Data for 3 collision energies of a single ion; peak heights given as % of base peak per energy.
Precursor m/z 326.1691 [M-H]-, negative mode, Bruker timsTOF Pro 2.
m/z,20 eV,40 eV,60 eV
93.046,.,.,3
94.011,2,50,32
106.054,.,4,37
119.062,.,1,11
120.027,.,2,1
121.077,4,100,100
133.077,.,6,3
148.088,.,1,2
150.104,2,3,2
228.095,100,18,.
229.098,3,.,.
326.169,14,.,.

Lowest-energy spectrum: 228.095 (C10H12F2N3O-) on top. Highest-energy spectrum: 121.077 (C7H9N2-) on top.
1. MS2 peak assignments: 228.095 C10H12F2N3O-, 121.077 C7H9N2-, 119.062 C7H7N2-, 106.054 C6H6N2-, 94.011 C2H2F2NO-
2. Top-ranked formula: C16H23F2N3O2
3. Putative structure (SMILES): C1CN(C(=O)C(F)(F)C2(O)CCCCC2)CCC1c1ccn[nH]1
